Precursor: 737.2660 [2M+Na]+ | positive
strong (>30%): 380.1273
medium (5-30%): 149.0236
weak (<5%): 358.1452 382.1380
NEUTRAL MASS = 357.1376
FORMULA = C20H20FNO4
FRAGMENTS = 380.1273 C20H20FNNaO4+, 149.0236 C8H5O3+
GROUPS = amide, alcohol, benzene ring, pyrrolidine, aryl fluoride
SMILES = O=C(c1cccc2c1OCO2)N1CCC(CO)(Cc2ccc(F)cc2)C1
NAME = [1-(1,3-dioxaindane-4-carbonyl)-3-[(4-fluorophenyl)methyl]pyrrolidin-3-yl]methanol
INSTRUMENT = Bruker timsTOF Pro 2
COLLISION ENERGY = 60 eV
CCS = 257.2
